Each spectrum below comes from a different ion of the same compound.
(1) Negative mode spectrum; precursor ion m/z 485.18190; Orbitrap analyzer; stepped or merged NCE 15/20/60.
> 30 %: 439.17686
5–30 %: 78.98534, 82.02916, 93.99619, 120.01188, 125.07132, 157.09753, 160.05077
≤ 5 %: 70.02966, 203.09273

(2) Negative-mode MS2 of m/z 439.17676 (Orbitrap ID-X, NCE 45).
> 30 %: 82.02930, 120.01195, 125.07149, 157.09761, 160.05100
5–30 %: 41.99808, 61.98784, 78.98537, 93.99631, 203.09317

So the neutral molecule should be 440.1837 from 485.18190 as [M+HCOO]-; 440.1840 from 439.17676 as [M-H]-.
formula	C18H28N6O5S
fragments	from the [M-H]- precursor, 157.09761 C7H13N2O2-; 125.07149 C6H9N2O-; 120.01195 C3H6NO2S-; 93.99631 CH4NO2S-; 82.02930 C4H4NO-
smiles	COCCN1CCN(C(=O)Nc2ccc(N3CCN(S(C)(=O)=O)CC3)nc2)CC1=O
